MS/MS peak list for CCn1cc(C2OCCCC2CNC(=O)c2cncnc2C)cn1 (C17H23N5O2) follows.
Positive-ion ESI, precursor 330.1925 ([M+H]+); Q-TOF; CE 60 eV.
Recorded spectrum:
       mz    Height assignment
  77.0387       345     C6H5+
  81.0450       930   C4H5N2+
  93.0448       377   C5H5N2+
  94.0653       999    C6H8N+
 107.0609       360   C6H7N2+
 109.0762       722   C6H9N2+
 121.0400       721  C6H5N2O+
 121.0765       552   C7H9N2+
